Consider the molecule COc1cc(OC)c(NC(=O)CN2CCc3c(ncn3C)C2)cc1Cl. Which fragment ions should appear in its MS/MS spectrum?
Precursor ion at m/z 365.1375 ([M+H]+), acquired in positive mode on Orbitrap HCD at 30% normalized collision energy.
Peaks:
ions = [(109.0760, 999, "C6H9N2+"), (121.0760, 65, "C7H9N2+"), (150.1026, 175, "C8H12N3+"), (200.0472, 188, "C9H11ClNO2+"), (257.0688, 65, "C11H14ClN2O3+")]
